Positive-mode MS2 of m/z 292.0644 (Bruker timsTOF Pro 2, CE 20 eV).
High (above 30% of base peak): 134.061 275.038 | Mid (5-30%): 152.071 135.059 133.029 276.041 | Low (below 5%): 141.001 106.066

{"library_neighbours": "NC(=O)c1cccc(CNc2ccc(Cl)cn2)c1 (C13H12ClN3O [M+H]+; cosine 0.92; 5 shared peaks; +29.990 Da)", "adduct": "[M+H]+", "formula": "C14H13NO4S", "fragments": "275.038 C14H11O4S+, 141.001 C6H5O2S+, 134.061 C8H8NO+", "smiles": "NC(=O)c1cccc(CS(=O)(=O)c2ccc(O)cc2)c1"}
